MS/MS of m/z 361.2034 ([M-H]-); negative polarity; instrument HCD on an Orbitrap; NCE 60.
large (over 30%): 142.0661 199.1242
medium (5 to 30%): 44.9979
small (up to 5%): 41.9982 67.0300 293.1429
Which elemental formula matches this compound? C22H26N4O. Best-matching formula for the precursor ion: C22H25N4O-. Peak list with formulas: 199.1242 C13H15N2-; 142.0661 C10H8N-; 67.0300 C3H3N2-. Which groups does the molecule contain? amide, benzene ring, indole, piperidine, pyrazole. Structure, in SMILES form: O=C(c1ccnn1C1CCCC1)N1CCC(c2c[nH]c3ccccc23)CC1.
